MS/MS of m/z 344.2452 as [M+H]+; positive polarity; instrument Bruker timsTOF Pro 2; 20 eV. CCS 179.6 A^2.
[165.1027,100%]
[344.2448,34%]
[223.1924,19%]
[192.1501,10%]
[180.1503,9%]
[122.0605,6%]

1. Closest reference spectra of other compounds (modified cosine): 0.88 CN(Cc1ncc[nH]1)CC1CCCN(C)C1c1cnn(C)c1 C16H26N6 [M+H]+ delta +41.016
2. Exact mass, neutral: 343.2372
3. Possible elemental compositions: C11H31ClFN9 (+1.2 ppm), C19H29N5O (+2.1 ppm), C17H34N3O2P (-2.7 ppm), C18H33NO5 (+6.0 ppm); 11 CHNOPSFCl formulas within 10 ppm
4. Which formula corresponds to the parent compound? C19H29N5O
5. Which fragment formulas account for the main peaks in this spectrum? 223.1924 C12H23N4+; 192.1501 C11H18N3+; 165.1027 C9H13N2O+
6. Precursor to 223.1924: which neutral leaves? C7H7NO
7. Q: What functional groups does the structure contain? tertiary amine; pyridine; piperidine; pyrazole
8. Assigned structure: c1(C2C(CN(C)Cc3nc(C)ccc3O)CCCN2C)ccnn1C
